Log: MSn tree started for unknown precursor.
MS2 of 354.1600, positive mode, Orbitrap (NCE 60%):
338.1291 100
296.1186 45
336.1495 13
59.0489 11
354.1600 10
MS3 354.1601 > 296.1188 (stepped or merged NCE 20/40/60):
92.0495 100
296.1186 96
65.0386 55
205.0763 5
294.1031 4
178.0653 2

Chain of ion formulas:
C23H20N3O+ -(C3H6O)-> C20H14N3+
adduct	[M+H]+
formula	C23H19N3O
smiles	CC(C)(O)c1ccc2c(c1)ncn2-c1cccc(-c2ccccc2C#N)c1
